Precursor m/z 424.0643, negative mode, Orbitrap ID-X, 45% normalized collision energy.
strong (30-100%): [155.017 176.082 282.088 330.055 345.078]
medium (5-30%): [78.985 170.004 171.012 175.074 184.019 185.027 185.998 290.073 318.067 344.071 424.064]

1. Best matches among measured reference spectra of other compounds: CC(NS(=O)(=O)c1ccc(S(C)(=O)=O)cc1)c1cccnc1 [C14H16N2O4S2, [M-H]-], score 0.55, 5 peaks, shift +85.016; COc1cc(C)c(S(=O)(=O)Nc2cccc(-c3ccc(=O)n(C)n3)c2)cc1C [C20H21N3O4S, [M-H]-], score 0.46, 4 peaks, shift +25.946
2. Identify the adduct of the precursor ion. [M-H]-
3. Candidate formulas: C17H19N3O6S2 (+0.1 ppm), C17H16F5NO4S (-1.0 ppm), C10H20Cl2F2N7O3P (+1.3 ppm), C12H11F4N7O6 (+2.1 ppm); 127 CHNOPSFCl formulas within 5 ppm
4. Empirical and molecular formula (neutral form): C17H19N3O6S2
5. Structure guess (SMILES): COc1ccc(S(C)(=O)=O)cc1S(=O)(=O)Nc1ccc2c(c1)CN(C)C(=O)N2
